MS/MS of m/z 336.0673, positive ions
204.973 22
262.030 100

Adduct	[M+H]+
Candidate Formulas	C10H12F2N5O4P (+1.6 ppm), C13H18ClNO5S (+1.8 ppm), C14H13N3O5S (+7.3 ppm); 92 CHNOPSFCl formulas within 10 ppm
Formula	C13H18ClNO5S
Precursor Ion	C13H19ClNO5S+
Fragments	262.030 C10H13ClNO3S+; 204.973 C7H6ClO3S+
Smiles	CCN(CC(C)C(=O)O)S(=O)(=O)c1ccc(Cl)cc1OC
Instrument	Bruker timsTOF Pro 2
Collision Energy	20 eV
Ccs	166.8
